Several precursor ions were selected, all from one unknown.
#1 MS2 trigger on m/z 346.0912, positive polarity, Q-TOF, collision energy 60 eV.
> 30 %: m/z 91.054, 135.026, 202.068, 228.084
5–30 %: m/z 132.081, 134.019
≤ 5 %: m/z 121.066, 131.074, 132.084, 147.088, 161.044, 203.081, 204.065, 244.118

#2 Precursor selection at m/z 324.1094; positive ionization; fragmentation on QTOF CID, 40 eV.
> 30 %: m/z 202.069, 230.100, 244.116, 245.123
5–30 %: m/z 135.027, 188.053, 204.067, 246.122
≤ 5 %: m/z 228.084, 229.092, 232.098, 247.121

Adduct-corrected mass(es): 323.1020 from 346.0912 as [M+Na]+; 323.1021 from 324.1094 as [M+H]+.
Question: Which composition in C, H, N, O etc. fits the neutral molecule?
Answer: C16H21NO2S2
Question: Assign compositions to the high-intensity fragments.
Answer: from the [M+Na]+ precursor, 244.118 C15H18NS+; 228.084 C14H14NS+; 202.068 C12H12NS+; 91.054 C7H7+
Question: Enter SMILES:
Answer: CC(C)c1ccc(-c2csc(C(C)(C)S(C)(=O)=O)n2)cc1
